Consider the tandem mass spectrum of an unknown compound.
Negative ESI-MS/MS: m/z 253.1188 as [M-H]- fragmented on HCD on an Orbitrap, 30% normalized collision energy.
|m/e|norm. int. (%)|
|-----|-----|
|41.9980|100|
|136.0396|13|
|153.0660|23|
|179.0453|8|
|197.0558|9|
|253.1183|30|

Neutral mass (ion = [M-H]-): 253.1188 + 1.0073 = 254.1261 Da.
Searched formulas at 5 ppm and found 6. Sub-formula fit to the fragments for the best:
C7H19ClN6O2 +1.1 ppm, 65%
C10H20F2N2OS -1.4 ppm, 77%
C12H18N2O4 -2.3 ppm, 100%
m/z 153.0660: C7H9N2O2- (C12H18N2O4); unassigned (C10H20F2N2OS).
Consensus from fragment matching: C12H18N2O4 (-2.3 ppm error, RDBE 5).
Fragment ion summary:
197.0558 C8H9N2O4-, loss of butene (C4H8)
179.0453 C8H7N2O3-, loss of C4H10O
153.0660 C7H9N2O2-, loss of C5H8O2 (Boc group as isobutene + CO2)
136.0396 C7H6NO2-, loss of C5H11NO2
41.9980 CNO-, loss of C11H17NO3; cyanate
We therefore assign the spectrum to CC(C)(C)OC(=O)N1CC2(CC(=O)CC(=O)N2)C1, a compound of formula C12H18N2O4.
